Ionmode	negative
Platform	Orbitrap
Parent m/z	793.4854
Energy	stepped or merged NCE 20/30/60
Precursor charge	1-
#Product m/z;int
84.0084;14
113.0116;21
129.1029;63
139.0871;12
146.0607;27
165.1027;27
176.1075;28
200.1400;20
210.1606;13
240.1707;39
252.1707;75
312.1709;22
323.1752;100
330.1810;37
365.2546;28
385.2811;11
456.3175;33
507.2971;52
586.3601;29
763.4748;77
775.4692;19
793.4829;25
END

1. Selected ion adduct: [M-H]-
2. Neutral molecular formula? C43H66N6O8
3. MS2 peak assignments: 763.4748 C42H63N6O7-; 507.2971 C29H39N4O4-; 456.3175 C22H42N5O5-; 330.1810 C18H24N3O3-; 323.1752 C20H23N2O2-; 252.1707 C13H22N3O2-; 240.1707 C12H22N3O2-; 129.1029 C6H13N2O-
4. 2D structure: CCN(CC)CCCCC(NC(=O)C(CC(C)C)NC(=O)C(C)NC(=O)C(Cc1ccccc1)NC(=O)c1ccc(C(C)(C)C)cc1)C(=O)NC(CO)C(=O)OC
